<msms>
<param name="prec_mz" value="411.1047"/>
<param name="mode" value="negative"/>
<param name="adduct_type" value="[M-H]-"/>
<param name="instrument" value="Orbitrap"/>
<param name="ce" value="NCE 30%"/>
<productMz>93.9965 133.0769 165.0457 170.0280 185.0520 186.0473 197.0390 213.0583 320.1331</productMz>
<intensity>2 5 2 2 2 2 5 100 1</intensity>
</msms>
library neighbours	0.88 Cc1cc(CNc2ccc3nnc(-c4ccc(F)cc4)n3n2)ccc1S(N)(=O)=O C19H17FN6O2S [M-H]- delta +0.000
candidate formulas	C14H28F3O4PS2 (+0.3 ppm), C19H17FN6O2S (+0.5 ppm), C19H14F6N4 (-0.7 ppm), C27H13FN4 (-1.1 ppm); 108 CHNOPSFCl formulas within 5 ppm
formula	C19H17FN6O2S
fragments	213.0583 C11H6FN4-, 197.0390 C8H9N2O2S-
groups	sulfonamide, benzene ring, aryl fluoride
smiles	CNS(=O)(=O)c1ccc(CNc2ccc3nnc(-c4ccccc4F)n3n2)cc1
